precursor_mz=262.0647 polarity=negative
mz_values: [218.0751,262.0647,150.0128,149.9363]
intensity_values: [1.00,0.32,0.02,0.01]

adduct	[M-H]-
formula	C12H13N3O2S
neutral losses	CO2 (carbon dioxide) to 218.0751
rdbe	8
smiles	c1(N2CCCC(C(=O)O)C2)ncnc2sccc12
instrument	Orbitrap ID-X
collision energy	20% (normalized)
